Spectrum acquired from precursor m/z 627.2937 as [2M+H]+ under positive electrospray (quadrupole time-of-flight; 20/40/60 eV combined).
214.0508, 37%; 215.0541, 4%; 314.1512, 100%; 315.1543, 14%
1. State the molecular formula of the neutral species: C17H19N3O3
2. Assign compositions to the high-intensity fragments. 314.1512 C17H20N3O3+, 214.0508 C12H8NO3+
3. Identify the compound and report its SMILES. CN(C(=O)c1cccc(NC(=O)c2ccco2)c1)C1CCNC1
